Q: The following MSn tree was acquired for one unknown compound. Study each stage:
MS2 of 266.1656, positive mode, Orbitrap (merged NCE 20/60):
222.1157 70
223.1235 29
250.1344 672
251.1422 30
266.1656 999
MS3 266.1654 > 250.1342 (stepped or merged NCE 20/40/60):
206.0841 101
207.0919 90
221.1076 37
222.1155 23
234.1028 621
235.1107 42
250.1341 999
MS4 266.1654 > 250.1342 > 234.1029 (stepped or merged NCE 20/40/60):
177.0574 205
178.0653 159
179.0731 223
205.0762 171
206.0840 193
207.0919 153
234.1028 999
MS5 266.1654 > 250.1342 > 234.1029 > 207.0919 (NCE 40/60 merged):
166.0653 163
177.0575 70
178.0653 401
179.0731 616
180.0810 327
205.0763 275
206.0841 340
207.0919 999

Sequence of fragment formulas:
C17H20N3+ -(CH4)-> C16H16N3+ -(CH4)-> C15H12N3+ -(CHN)-> C14H11N2+
{"adduct": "[M+H]+", "formula": "C17H19N3", "smiles": "CN(C)c1ccc2cc3ccc(N(C)C)cc3nc2c1", "name": "Acridine orange"}
